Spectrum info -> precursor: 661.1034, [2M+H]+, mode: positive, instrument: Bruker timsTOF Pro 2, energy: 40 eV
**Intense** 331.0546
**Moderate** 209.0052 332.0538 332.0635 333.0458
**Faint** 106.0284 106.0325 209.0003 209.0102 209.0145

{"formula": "C16H11FN2O3S", "fragments": "331.0546 C16H12FN2O3S+, 106.0284 C6H4NO+", "smiles": "O=C(NCc1c(C(=O)O)sc2cccc(F)c12)c1cccnc1"}
